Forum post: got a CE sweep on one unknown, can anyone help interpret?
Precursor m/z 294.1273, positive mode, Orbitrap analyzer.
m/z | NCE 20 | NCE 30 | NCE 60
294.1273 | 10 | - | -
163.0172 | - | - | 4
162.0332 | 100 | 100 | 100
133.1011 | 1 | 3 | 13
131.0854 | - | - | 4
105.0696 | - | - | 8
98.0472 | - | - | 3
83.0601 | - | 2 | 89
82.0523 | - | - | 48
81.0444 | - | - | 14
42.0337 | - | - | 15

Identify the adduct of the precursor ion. [M+H]+. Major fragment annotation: 162.0332 C4H8N3O2S+; 133.1011 C10H13+; 83.0601 C4H7N2+; 82.0523 C4H6N2+; 81.0444 C4H5N2+; 42.0337 C2H4N+. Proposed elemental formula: C14H19N3O2S. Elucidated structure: Cc1cc(C)cc(C(C)NS(=O)(=O)c2cn(C)cn2)c1.
